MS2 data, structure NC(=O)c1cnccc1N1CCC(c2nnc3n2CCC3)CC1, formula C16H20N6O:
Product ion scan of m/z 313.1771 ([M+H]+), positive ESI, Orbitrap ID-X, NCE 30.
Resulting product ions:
{"ions": [[110.0713, 3], [150.0913, 4], [162.1027, 6], [169.0762, 6], [187.0867, 100], [278.1406, 14], [296.1511, 83], [313.1770, 14]]}
